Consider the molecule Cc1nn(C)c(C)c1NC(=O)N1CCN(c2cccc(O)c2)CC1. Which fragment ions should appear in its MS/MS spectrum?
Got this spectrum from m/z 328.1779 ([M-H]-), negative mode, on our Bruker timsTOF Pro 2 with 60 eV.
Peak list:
# major (> 30 %)
120.045
# moderate (5–30 %)
92.027,93.035,107.037,108.047,122.059,132.045,177.103
Ion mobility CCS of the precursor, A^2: 187.2
